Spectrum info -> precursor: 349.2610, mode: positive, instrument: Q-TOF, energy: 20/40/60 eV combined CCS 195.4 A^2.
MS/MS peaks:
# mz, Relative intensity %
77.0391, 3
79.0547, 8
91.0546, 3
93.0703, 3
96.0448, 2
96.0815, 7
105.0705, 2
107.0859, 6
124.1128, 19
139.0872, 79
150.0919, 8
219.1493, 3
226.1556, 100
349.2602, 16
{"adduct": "[M+H]+", "formula": "C19H32N4O2", "smiles": "CCCNC(=O)CN1CCC(NC(=O)N2CC3CC=CCC3C2)CC1"}
